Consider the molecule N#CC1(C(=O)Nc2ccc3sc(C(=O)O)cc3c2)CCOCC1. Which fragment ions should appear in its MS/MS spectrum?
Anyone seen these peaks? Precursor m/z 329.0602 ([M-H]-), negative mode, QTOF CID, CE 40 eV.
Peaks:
174.002 : 100.0
110.060 : 27.4
108.045 : 14.7
285.070 : 11.3
147.014 : 2.9
CCS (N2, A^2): 181.4
